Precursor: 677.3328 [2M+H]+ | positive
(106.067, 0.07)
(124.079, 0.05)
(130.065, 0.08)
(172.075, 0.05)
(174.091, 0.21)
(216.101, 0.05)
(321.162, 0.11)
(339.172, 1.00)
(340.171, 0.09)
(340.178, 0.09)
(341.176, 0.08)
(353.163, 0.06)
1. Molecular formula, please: C20H22N2O3
2. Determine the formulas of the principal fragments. 339.172 C20H23N2O3+; 216.101 C13H14NO2+; 174.091 C11H12NO+; 130.065 C9H8N+; 106.067 C7H8N+
3. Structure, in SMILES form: CC(=O)N1CC(CCC(=O)Nc2cc(C)ccc2O)c2ccccc21
4. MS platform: Bruker timsTOF Pro 2
5. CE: 20/40/60 eV combined
6. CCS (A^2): 238.2
